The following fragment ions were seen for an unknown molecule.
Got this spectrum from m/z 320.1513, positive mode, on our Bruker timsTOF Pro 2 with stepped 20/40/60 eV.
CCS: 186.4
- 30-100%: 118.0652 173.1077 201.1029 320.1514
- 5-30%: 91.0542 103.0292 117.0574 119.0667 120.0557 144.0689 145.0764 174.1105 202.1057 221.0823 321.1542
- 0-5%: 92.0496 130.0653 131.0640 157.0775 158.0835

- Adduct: [M+H]+
- Elemental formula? C18H17N5O
- Proposed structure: N#Cc1ccc(NC2CC(=O)N(C3CC3)C2c2cccnc2)nc1
